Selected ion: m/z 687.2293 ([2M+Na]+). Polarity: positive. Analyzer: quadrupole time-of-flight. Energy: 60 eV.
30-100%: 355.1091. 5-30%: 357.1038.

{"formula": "C17H20N2O3S"}
